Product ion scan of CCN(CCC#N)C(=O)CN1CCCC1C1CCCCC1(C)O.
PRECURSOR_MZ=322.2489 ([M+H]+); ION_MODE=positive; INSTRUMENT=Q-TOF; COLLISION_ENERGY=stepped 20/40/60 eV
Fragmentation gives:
322.2493=89  304.2385=31  208.1449=100  196.1703=2  194.1289=3  178.1594=7  168.1127=2  150.1303=3  149.1328=6  111.0923=5  107.0858=4  105.0701=2  95.0858=3  93.0701=5  91.0546=3  84.0807=3  82.0653=62  81.0701=5  79.0544=4  77.0387=2
